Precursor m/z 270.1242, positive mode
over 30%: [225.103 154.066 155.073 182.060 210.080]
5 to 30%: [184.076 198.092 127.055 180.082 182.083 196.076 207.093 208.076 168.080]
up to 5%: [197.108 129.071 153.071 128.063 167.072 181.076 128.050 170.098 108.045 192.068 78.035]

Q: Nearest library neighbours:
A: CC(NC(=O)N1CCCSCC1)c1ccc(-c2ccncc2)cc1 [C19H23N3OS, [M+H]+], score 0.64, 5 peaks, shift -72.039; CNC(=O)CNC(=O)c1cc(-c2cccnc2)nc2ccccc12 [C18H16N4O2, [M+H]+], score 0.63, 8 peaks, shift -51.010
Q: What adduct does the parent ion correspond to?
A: [M+H]+
Q: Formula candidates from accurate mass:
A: C7H17ClFN7O (+0.8 ppm), C15H15N3O2 (+1.8 ppm), C9H20ClN3O4 (+10.0 ppm); 19 CHNOPSFCl formulas within 10 ppm
Q: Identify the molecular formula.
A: C15H15N3O2
Q: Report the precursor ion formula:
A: C15H16N3O2+
Q: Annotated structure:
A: CC(NC(=O)c1cncc(-c2ccccc2)c1)C(N)=O
Q: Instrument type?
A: Bruker timsTOF Pro 2
Q: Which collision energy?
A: 40 eV
Q: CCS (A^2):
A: 169.8
